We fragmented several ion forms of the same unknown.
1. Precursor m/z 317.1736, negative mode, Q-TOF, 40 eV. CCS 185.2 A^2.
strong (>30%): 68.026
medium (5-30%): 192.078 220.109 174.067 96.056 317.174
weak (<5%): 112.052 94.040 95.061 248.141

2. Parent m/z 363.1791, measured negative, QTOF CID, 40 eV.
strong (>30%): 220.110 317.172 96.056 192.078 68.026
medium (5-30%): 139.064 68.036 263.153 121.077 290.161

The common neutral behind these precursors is 318.1809 from 317.1736 as [M-H]-, 318.1809 from 363.1791 as [M+HCOO]-.
{"formula": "C15H22N6O2", "fragments": "from the [M+HCOO]- precursor, 317.172 C15H21N6O2-, 220.110 C11H14N3O2-, 192.078 C9H10N3O2-, 96.056 C4H6N3-, 68.026 C2H2N3-", "smiles": "CCn1cc(C2OCCCC2NC(=O)C(C)n2cncn2)cn1"}
